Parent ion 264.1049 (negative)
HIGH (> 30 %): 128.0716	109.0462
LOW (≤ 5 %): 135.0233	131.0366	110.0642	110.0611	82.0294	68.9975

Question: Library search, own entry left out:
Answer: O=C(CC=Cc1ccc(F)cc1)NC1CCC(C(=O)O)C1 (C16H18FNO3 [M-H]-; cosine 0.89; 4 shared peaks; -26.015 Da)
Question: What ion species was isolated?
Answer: [M-H]-
Question: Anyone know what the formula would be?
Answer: C14H16FNO3
Question: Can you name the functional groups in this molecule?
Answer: carboxylic acid, amide, benzene ring, aryl fluoride
Question: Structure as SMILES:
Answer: O=C(Cc1ccccc1F)NC1CCC(C(=O)O)C1
Question: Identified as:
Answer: 3-[2-(2-fluorophenyl)acetamido]cyclopentane-1-carboxylic acid
Question: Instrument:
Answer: Bruker timsTOF Pro 2
Question: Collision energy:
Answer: 60 eV
Question: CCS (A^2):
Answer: 162.0
